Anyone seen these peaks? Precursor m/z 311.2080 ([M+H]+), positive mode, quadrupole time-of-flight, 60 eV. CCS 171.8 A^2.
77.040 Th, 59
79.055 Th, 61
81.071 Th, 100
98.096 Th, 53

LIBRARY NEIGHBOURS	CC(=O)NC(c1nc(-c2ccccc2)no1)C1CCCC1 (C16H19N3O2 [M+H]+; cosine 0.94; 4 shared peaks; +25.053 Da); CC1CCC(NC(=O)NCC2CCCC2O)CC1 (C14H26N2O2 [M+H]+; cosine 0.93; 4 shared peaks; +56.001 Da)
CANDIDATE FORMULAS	C15H26N4O3 (+0.8 ppm), C13H28F2N4S (+1.4 ppm), C13H23FN8 (-7.2 ppm); 14 CHNOPSFCl formulas within 10 ppm
FORMULA	C15H26N4O3
RDBE	5
SMILES	COCCC(CO)NC(=O)NC1CCCCC1n1cccn1
